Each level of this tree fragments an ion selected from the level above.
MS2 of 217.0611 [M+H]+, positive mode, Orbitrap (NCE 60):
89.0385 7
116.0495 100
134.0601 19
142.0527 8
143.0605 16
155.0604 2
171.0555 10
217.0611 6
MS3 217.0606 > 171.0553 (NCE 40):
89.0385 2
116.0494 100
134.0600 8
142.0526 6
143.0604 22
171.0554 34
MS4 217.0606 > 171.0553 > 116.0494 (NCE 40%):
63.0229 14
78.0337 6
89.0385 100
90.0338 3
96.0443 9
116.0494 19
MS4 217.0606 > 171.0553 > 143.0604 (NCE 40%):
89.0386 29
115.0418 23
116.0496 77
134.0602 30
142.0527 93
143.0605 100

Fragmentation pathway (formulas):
C11H9N2O3+ -(CH2O2)-> C10H7N2O+ -(C2HNO)-> C8H6N+
C11H9N2O3+ -(CH2O2)-> C10H7N2O+ -(CO)-> C9H7N2+
Q: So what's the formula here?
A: C11H8N2O3
Q: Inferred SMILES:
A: O=C(O)c1ccc(-c2ccccn2)[nH]c1=O
